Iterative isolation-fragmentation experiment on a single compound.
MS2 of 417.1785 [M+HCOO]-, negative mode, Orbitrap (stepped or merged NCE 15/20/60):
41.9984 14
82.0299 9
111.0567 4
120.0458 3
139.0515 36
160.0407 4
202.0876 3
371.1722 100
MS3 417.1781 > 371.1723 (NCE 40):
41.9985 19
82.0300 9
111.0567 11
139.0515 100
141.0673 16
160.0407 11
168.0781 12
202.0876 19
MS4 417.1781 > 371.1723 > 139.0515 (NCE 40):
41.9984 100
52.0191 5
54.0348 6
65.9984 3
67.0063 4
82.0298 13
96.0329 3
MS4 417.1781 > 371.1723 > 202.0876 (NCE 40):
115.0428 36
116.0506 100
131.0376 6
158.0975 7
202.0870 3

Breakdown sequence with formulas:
C20H25N4O6- -(CH2O2)-> C19H23N4O4- -(C13H16N2O2)-> C6H7N2O2-
C20H25N4O6- -(CH2O2)-> C19H23N4O4- -(C7H11N3O2)-> C12H12NO2-
formula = C19H24N4O4
smiles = CC(C)C(NC(=O)c1ccccc1)C(=O)NCc1cc(=O)n(C)c(=O)n1C
